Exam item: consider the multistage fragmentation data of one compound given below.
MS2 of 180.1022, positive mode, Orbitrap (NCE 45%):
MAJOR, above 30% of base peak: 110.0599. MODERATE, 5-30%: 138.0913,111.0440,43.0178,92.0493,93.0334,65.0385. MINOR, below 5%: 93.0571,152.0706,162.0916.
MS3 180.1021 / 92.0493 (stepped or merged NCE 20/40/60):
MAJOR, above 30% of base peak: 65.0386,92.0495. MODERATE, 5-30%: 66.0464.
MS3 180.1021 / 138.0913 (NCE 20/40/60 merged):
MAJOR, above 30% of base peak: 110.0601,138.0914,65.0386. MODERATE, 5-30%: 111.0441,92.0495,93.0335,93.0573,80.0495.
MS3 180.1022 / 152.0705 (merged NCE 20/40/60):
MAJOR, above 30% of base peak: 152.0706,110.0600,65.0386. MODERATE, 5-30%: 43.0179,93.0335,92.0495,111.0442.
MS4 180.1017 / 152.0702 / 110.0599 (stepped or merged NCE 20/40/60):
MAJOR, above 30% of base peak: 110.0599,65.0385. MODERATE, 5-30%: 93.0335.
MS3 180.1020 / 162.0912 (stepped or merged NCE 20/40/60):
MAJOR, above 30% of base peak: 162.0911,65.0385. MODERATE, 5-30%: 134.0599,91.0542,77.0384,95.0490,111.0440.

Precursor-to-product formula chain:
C10H14NO2+, minus C4H8O2 gives C6H6N+
C10H14NO2+, minus C2H2O gives C8H12NO+
C10H14NO2+, minus C2H4 gives C8H10NO2+, minus C2H2O gives C6H8NO+
C10H14NO2+, minus H2O gives C10H12NO+
Adduct: [M+H]+. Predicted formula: C10H13NO2. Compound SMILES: c1cc(OCC)ccc1NC(C)=O. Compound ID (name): phenacetin.
